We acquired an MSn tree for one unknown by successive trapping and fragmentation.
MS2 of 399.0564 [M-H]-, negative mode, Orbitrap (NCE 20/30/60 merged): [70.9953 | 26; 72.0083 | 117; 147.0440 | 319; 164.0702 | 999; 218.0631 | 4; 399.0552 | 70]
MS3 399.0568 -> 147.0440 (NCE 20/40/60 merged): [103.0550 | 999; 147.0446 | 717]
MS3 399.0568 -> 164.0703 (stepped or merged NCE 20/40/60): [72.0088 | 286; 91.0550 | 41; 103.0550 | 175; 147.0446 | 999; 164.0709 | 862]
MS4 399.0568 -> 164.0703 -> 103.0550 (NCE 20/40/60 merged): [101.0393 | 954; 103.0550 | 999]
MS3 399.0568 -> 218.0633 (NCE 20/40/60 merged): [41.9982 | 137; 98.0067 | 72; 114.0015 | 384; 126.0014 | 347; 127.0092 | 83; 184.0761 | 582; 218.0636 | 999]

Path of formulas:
C20H16ClN2O3S- -(C11H9ClN2OS)-> C9H7O2-
Q: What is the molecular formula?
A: C20H17ClN2O3S
Q: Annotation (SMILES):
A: O=C(Cc1csc(-c2ccc(Cl)cc2)n1)NC(Cc1ccccc1)C(=O)O
